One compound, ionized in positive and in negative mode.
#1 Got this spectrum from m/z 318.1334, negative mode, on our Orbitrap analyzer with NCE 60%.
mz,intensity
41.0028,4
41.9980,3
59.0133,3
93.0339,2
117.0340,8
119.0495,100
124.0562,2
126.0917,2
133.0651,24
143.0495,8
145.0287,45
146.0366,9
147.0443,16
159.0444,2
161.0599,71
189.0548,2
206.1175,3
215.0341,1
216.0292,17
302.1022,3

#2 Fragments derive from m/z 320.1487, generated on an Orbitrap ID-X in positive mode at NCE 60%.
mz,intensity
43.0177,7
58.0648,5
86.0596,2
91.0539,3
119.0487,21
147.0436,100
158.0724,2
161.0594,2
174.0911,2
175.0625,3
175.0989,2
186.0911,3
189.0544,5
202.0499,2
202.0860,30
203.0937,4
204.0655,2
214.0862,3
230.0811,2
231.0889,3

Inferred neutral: 319.1407 from 318.1334 as [M-H]-; 319.1414 from 320.1487 as [M+H]+
FORMULA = C17H21NO5
FRAGMENTS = from the [M+H]+ precursor, 202.0860 C12H12NO2+; 189.0544 C11H9O3+; 147.0436 C9H7O2+; 119.0487 C8H7O+; 43.0177 C2H3O+
SMILES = CCOCCCN1C(=O)C(O)=C(C(C)=O)C1c1ccc(O)cc1
